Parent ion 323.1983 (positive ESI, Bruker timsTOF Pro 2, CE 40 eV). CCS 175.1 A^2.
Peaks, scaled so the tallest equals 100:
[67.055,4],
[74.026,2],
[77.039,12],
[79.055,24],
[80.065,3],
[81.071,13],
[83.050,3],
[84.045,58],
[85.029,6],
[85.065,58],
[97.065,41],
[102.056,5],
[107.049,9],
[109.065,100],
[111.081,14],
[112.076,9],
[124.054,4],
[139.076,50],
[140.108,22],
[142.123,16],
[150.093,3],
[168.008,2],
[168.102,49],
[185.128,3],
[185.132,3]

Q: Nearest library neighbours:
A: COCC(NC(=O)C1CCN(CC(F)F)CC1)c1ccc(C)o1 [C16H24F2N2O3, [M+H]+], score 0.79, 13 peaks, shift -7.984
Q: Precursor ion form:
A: [M+H]+
Q: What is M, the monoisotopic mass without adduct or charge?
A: 322.1893
Q: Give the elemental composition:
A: C17H26N2O4
Q: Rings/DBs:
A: 6
Q: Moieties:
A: methoxy; urea; furan
Q: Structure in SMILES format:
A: COCC(NC(=O)N1CCCOC2CCCC21)c1ccc(C)o1
